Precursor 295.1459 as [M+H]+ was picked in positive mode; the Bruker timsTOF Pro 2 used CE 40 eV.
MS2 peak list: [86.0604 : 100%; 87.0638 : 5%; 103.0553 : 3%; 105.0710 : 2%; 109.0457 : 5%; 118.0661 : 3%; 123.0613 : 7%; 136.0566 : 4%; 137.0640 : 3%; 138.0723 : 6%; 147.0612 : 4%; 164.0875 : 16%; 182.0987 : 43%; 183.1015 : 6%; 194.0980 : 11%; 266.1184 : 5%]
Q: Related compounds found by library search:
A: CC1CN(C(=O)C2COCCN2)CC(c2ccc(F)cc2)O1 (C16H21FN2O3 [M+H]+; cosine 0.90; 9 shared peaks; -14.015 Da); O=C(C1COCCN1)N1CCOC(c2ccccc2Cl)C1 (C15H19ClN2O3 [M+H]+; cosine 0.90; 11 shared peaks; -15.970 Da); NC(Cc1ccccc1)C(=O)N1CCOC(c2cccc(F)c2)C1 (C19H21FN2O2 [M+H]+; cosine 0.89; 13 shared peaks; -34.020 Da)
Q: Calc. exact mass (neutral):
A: 294.1380
Q: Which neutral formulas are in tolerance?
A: C17H23ClO2 (-0.1 ppm), C15H19FN2O3 (+2.2 ppm), C10H19F5N2O2 (+6.6 ppm), C8H22N8S2 (-7.7 ppm), C13H19ClN6 (+9.0 ppm); 25 CHNOPSFCl formulas within 10 ppm
Q: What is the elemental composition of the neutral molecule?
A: C15H19FN2O3
Q: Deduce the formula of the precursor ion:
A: C15H20FN2O3+
Q: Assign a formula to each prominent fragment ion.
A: 266.1184 C14H17FNO3+, 194.0980 C11H13FNO+, 182.0987 C10H13FNO+, 164.0875 C10H11FN+, 138.0723 C8H9FN+, 123.0613 C8H8F+, 109.0457 C7H6F+, 86.0604 C4H8NO+
Q: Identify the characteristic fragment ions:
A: 109.0457 = fluorobenzyl
Q: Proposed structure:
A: C1C(c2ccccc2F)OCCN1C(=O)C1CNCCO1
